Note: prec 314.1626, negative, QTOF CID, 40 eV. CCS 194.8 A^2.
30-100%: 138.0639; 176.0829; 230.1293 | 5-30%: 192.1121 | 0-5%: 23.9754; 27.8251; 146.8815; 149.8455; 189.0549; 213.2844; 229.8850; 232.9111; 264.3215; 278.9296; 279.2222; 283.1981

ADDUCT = [M-H]-
NEUTRAL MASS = 315.1695
PRECURSOR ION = C16H20N5O2-
FORMULA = C16H21N5O2
RDBE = 9
SMILES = Cc1noc(C23CCCC2CN(C(=O)c2nc(C)[nH]c2C)C3)n1
